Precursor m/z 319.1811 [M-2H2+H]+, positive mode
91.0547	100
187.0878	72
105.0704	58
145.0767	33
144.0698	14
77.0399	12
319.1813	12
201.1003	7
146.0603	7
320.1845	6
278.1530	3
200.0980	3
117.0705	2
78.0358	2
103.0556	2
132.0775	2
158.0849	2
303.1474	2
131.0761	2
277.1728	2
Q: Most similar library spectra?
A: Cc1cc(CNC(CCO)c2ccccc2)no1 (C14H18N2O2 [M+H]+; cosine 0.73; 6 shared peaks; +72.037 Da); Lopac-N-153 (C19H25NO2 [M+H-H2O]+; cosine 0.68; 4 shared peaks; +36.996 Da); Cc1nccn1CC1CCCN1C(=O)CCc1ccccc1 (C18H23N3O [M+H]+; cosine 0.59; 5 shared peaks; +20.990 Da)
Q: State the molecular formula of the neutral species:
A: C21H26N2O
Q: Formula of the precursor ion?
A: C21H23N2O+
Q: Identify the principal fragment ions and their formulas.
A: 187.0878 C11H11N2O+; 145.0767 C9H9N2+; 144.0698 C9H8N2+; 105.0704 C8H9+; 91.0547 C7H7+
Q: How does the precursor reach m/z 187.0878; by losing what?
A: C10H12
Q: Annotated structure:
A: CC(=O)Nc1cccc2c1CCN(CCC(C)c1ccccc1)C2
Q: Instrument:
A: Bruker timsTOF Pro 2
Q: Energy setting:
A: 40 eV
Q: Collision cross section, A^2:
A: 251.8
